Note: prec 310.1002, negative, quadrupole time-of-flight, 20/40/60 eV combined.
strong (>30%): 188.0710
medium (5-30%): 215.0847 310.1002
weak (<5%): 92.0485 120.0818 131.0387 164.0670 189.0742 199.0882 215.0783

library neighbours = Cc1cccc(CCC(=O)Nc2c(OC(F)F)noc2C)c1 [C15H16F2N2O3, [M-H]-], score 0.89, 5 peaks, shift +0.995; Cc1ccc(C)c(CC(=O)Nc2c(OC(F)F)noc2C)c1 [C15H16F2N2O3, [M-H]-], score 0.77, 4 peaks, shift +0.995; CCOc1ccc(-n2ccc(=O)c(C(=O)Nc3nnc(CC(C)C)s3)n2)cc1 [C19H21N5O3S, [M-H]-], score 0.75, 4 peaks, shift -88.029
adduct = [M-H]-
candidate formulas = C10H22N3O4PS (+2.0 ppm), C14H15F2N3O3 (-2.2 ppm), C12H15ClFN7 (+4.3 ppm), C10H11F2N9O (+6.5 ppm); 39 CHNOPSFCl formulas within 10 ppm
formula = C14H15F2N3O3
groups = amide, pyridine
smiles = Cc1cncc(CCC(=O)Nc2c(OC(F)F)noc2C)c1
name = N-[3-(difluoromethoxy)-5-methyl-1,2-oxazol-4-yl]-3-(5-methylpyridin-3-yl)propanamide
